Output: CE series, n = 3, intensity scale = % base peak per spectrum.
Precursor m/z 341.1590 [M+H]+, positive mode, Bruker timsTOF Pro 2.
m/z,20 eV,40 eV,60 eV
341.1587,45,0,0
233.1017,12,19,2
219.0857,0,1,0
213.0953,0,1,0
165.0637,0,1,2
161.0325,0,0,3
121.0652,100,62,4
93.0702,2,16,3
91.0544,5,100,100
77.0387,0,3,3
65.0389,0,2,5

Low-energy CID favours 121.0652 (C8H9O+), whereas high-energy CID favours 91.0544 (C7H7+).
fragments: 233.1017 C9H12F3N4+, 121.0652 C8H9O+, 93.0702 C7H9+, 91.0544 C7H7+
formula: C16H19F3N4O
smiles: c1(C(F)(F)F)cc(N(C)C)nc(N(C)Cc2ccccc2OC)n1
